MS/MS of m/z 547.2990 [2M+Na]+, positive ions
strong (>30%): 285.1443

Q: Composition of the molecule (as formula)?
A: C12H18N6O
Q: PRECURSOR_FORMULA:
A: C24H36N12NaO2+
Q: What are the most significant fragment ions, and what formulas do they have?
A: 285.1443 C12H18N6NaO+
Q: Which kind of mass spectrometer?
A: Bruker timsTOF Pro 2
Q: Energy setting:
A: 20/40/60 eV combined
Q: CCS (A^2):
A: 256.1
